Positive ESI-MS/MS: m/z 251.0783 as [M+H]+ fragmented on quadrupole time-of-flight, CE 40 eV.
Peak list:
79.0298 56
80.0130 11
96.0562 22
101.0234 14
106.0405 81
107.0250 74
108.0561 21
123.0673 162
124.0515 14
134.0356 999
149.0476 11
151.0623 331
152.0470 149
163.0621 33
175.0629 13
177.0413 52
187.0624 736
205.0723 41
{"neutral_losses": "CH2O2 (formic acid (or H2O + CO)) to 205.0723; C3H6O2 (C3H6O2 (methyl acetate or propionic acid)) to 177.0413", "formula": "C10H10N4O4", "smiles": "O=C(O)CCC(=O)Nc1ccc2[nH]c(=O)[nH]c2n1"}
